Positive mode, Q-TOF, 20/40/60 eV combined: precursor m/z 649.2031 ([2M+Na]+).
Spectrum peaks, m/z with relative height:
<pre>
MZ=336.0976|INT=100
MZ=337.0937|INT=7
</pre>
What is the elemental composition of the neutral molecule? C11H18F3N3O2S. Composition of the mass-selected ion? C22H36F6N6NaO4S2+. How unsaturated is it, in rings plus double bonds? 3.
